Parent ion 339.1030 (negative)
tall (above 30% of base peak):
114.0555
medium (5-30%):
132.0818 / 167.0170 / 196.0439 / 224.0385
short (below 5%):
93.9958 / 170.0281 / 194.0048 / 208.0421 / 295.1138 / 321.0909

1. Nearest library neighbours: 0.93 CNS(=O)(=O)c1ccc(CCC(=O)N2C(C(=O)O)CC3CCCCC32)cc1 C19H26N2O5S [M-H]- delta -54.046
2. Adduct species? [M-H]-
3. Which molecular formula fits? C15H20N2O5S
4. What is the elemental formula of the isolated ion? C15H19N2O5S-
5. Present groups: carboxylic acid, amide, sulfonamide, benzene ring, pyrrolidine
6. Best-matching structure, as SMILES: C(=O)(CCc1ccc(S(=O)(=O)NC)cc1)N1CCCC1C(=O)O
7. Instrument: Bruker timsTOF Pro 2
8. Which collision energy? 40 eV
9. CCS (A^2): 169.5
